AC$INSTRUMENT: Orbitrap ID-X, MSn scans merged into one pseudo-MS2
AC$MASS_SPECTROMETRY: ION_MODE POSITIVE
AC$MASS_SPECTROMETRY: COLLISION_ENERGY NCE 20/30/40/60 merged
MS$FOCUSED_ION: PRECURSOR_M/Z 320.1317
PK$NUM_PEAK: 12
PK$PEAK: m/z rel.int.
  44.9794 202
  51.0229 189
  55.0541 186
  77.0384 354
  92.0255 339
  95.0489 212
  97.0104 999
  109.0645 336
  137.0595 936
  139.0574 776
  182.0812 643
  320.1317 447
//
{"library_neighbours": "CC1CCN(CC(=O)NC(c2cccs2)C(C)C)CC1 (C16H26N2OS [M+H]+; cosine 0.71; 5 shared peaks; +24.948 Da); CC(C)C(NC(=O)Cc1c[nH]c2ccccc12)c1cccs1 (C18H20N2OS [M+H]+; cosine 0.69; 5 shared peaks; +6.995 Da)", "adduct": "[M+H]+", "formula": "C17H21NO3S", "fragments": "182.0812 C9H12NO3+, 139.0574 C8H11S+, 137.0595 C8H9O2+, 109.0645 C7H9O+, 95.0489 C6H7O+, 92.0255 C6H4O+, 77.0384 C6H5+, 51.0229 C4H3+", "diagnostic_ions": "77.0384 = phenyl", "smiles": "COc1ccc(OCC(=O)NCC(C)(C)c2ccsc2)cc1"}
